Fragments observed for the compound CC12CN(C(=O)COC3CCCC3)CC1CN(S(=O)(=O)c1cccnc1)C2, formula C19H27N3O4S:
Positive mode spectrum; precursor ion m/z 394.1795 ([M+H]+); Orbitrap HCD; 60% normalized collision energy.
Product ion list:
strong (>30%): 44.0495 [C2H6N+] 58.0651 [C3H8N+] 80.0494 [C5H6N+] 82.0651 [C5H8N+] 94.0651 [C6H8N+] 96.0443 [C5H6NO+] 96.0807 [C6H10N+] 108.0807 [C7H10N+] 125.1073 [C7H13N2+] 144.0115 [C5H6NO2S+] 183.1130 [C9H15N2O2+] 268.1118 [C12H18N3O2S+]
medium (5-30%): 69.0698 [C5H9+] 78.0338 [C5H4N+] 95.0365 [C5H5NO+] 109.0885 [C7H11N+]
